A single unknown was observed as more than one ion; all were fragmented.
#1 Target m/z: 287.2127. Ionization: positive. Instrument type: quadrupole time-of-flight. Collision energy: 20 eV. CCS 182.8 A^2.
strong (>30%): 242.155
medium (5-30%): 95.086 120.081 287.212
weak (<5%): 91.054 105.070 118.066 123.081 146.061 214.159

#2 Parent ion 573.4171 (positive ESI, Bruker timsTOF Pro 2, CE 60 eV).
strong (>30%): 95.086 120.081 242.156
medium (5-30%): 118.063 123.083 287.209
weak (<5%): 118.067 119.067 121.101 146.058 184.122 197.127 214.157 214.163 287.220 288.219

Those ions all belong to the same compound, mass 286.2054 from 287.2127 as [M+H]+; 286.2049 from 573.4171 as [2M+H]+.
{"formula": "C18H26N2O", "fragments": "from the [2M+H]+ precursor, 242.156 C16H20NO+; 146.058 C9H8NO+; 120.081 C8H10N+; 118.067 C8H8N+; 95.086 C7H11+", "smiles": "CN(C)Cc1ccc(CNC(=O)C2CCC3CC3C2)cc1"}
